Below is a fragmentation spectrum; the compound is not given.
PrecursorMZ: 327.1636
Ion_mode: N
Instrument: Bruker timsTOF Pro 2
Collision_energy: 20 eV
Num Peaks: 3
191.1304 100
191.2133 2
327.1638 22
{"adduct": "[M-H]-", "neutral_mass": "328.1699", "precursor_ion": "C18H20FN4O-", "fragments": "191.1304 C10H15N4-", "formula": "C18H21FN4O", "rdbe": "10", "groups": "amide, benzene ring, piperidine, aryl fluoride", "smiles": "C(=O)(Cc1ccccc1F)N1CCC(c2n[nH]c(C3CC3)n2)CC1", "name": "1-[4-(5-cyclopropyl-1H-1,2,4-triazol-3-yl)piperidin-1-yl]-2-(2-fluorophenyl)ethan-1-one"}
